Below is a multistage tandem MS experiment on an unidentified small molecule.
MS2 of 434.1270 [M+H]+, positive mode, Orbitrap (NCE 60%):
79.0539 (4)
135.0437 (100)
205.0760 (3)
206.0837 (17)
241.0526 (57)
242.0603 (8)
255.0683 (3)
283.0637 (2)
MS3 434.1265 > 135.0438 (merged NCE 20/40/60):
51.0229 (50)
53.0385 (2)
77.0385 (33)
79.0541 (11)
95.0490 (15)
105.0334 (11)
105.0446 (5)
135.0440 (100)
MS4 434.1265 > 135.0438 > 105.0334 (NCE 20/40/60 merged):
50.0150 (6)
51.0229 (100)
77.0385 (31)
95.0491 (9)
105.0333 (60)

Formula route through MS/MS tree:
C24H21ClN3O3+ -(C16H14ClN3O)-> C8H7O2+ -(CH2O)-> C7H5O+
What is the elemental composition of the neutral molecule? C24H20ClN3O3. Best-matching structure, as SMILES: O=C(CCc1c(-c2ccc(Cl)cc2)nc2ccccn12)NCc1ccc2c(c1)OCO2. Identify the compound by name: N-[(2H-1,3-BENZODIOXOL-5-YL)METHYL]-3-[2-(4-CHLOROPHENYL)IMIDAZO[1,2-A]PYRIDIN-3-YL]PROPANAMIDE.
